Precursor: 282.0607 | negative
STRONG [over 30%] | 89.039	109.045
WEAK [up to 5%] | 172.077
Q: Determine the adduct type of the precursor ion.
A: [M-H]-
Q: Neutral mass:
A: 283.0678
Q: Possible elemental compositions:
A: C13H14FNO3S (+0.5 ppm), C5H13ClF3N5O3 (+7.3 ppm), C9H14FNO8 (-8.4 ppm), C13H9N5O3 (-9.1 ppm); 34 CHNOPSFCl formulas within 10 ppm
Q: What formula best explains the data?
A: C13H14FNO3S
Q: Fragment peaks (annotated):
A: 109.045 C7H6F-; 89.039 C7H5-
Q: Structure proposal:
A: Cc1ccc(F)c(C(=O)NC2(C(=O)O)CCSC2)c1
Q: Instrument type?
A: Bruker timsTOF Pro 2
Q: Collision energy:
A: 60 eV
Q: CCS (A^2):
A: 179.1
